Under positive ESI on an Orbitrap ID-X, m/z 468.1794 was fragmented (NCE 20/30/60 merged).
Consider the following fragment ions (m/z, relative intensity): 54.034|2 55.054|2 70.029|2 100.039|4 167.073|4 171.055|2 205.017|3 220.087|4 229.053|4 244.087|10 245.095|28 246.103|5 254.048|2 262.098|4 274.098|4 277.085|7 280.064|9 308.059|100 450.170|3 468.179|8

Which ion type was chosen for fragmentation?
[M+H]+
Composition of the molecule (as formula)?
C24H26ClN5O3
Major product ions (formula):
308.059 C17H11ClN3O+; 280.064 C16H11ClN3+; 244.087 C16H10N3+
Structure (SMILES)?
O=C(CCCCCCNC(=O)c1cnc(N(c2ccccc2)c2ccccc2Cl)nc1)NO
What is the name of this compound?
Citarinostat
